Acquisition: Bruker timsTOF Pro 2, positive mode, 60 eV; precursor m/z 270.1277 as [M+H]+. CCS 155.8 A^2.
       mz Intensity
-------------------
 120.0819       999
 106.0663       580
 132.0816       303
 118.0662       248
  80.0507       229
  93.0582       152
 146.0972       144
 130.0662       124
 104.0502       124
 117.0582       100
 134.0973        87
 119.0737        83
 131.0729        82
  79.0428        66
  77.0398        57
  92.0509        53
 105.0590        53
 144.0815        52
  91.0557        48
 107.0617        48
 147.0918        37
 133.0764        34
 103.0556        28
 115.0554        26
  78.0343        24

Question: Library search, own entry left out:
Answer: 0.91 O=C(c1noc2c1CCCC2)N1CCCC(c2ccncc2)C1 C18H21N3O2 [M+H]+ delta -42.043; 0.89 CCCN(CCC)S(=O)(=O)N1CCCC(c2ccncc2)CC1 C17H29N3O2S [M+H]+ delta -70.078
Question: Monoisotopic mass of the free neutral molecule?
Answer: 269.1198
Question: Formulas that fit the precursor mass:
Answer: C12H19N3O2S (+2.3 ppm), C7H14F3N7O (-2.9 ppm), C14H20ClNO2 (+8.1 ppm), C14H17F2NO2 (-8.6 ppm); 18 CHNOPSFCl formulas within 10 ppm
Question: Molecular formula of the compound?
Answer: C12H19N3O2S
Question: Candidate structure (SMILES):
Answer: CNS(=O)(=O)N1CCCC(c2ccncc2)CC1
